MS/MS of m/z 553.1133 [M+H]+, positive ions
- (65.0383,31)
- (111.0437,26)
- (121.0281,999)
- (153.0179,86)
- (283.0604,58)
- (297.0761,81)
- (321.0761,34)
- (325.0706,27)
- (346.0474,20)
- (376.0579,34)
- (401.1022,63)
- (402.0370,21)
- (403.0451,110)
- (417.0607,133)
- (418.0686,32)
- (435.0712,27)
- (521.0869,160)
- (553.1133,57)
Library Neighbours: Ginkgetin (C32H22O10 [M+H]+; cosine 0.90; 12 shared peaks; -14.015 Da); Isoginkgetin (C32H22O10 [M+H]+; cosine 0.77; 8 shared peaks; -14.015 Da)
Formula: C31H20O10
Neutral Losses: CH4O (methanol) to 521.0869
Class: Flavonoids
Np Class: Shikimates and Phenylpropanoids / Flavonoids
Smiles: COc1ccc(-c2cc(=O)c3c(O)cc(O)cc3o2)cc1-c1c(O)cc(O)c2c(=O)cc(-c3ccc(O)cc3)oc12
Name: Bilobetin
Instrument: Orbitrap ID-X
Collision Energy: NCE 60%
